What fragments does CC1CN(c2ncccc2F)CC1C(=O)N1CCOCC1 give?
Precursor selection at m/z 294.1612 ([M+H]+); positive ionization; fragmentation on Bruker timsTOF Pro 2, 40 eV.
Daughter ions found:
mzs = np.array([83.050, 88.076, 95.050, 96.025, 113.051, 123.036, 125.051, 137.053, 148.056, 150.066, 151.067, 159.092, 162.072, 164.075, 169.076, 174.059, 177.083, 179.098, 189.083, 207.093])
intensities = np.array([5, 5, 7, 7, 6, 7, 19, 5, 3, 5, 3, 3, 10, 7, 5, 6, 6, 58, 100, 82])
